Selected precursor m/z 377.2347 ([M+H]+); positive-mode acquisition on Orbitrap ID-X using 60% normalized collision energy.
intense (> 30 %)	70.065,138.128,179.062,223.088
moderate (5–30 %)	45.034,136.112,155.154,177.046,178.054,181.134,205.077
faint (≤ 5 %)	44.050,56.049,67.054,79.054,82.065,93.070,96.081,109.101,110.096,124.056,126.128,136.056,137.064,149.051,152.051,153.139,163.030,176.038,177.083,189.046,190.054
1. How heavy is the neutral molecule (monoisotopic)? 376.2275
2. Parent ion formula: C20H30FN4O2+
3. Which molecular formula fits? C20H29FN4O2
4. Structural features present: secondary amine, aniline nitrogen, urea, benzene ring, piperidine, morpholine, pyrrolidine
5. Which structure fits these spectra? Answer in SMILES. O=C(Nc1cc(F)cc(N2CCOCC2)c1)N1CCC(C2CCCN2)CC1
